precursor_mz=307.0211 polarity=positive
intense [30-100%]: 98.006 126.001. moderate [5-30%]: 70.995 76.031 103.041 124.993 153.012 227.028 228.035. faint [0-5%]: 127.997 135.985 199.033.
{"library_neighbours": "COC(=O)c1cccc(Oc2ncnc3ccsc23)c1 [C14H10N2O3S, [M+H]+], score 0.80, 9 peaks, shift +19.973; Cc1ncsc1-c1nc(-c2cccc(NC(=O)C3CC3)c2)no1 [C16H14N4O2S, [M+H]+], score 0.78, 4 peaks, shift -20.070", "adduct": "[M+H]+", "formula": "C13H10N2O3S2", "fragments": "228.035 C12H8N2OS+, 227.028 C12H7N2OS+, 199.033 C11H7N2S+, 153.012 C6H5N2OS+, 76.031 C6H4+", "smiles": "CS(=O)(=O)c1ccc(Oc2ncnc3ccsc23)cc1", "instrument": "Bruker timsTOF Pro 2", "collision_energy": "60 eV", "ccs": "174.7"}
